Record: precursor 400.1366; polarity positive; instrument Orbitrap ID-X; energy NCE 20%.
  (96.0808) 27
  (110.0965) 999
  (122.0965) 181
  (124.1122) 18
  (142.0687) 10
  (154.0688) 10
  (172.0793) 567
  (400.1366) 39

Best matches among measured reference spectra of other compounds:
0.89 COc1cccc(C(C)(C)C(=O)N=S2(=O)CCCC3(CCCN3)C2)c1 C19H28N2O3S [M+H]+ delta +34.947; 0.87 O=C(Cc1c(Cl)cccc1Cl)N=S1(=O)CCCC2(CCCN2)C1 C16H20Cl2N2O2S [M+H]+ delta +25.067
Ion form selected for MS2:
[M+H]+
neutral_monoisotopic_mass:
399.1286
Formulas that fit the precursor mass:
C18H21N7S2 (-1.7 ppm), C17H25N3O4S2 (+1.7 ppm), C14H24ClF2N5O2S (-3.5 ppm), C16H21N3O9 (+3.9 ppm), C12H25F4N3O3S2 (+5.0 ppm); 67 CHNOPSFCl formulas within 5 ppm
Assigned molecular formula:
C17H25N3O4S2
Report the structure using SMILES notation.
CCNS(=O)(=O)c1ccc(C(=O)N=S2(=O)CCCC3(CCCN3)C2)cc1
